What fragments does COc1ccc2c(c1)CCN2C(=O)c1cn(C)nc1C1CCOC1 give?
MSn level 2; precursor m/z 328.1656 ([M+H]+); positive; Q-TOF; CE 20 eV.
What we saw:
strong (>30%): 179.082 328.166
medium (5-30%): 133.076 151.087
Ion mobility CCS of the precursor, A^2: 177.3
